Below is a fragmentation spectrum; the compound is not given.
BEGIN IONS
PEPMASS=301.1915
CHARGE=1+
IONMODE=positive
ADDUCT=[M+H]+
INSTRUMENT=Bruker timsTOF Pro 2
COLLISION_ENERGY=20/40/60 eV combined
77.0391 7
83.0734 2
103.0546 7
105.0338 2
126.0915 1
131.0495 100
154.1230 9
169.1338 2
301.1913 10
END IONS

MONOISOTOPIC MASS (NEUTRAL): 300.1838
What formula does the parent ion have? C18H25N2O2+
Peak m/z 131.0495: C9H7O+
Loss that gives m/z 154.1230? C9H9NO
Q: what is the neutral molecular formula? C18H24N2O2
Structure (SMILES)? c1ccc2oc(CNC3CCN(C4CCOC4)CC3)cc2c1
Can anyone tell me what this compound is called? N-[(1-benzofuran-2-yl)methyl]-1-(oxolan-3-yl)piperidin-4-amine
